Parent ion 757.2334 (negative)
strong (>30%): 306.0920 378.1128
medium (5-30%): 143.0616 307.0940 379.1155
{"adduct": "[2M-H]-", "neutral_mass": "379.1202", "formula": "C17H21N3O5S", "fragments": "378.1128 C17H20N3O5S-, 306.0920 C14H16N3O3S-, 143.0616 C9H7N2-", "smiles": "O=C(O)CCN(C1CCOCC1)S(=O)(=O)c1cnn(-c2ccccc2)c1", "instrument": "Bruker timsTOF Pro 2", "collision_energy": "stepped 20/40/60 eV", "ccs": "252.3"}
